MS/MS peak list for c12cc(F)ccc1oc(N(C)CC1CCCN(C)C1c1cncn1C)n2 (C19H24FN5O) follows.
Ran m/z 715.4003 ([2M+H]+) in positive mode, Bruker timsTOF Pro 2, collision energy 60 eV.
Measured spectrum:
- 110.0982:16 [C7H12N+]
- 161.1079:54
- 192.1500:100 [C11H18N3+]
- 358.2041:98 [C19H25FN5O+]
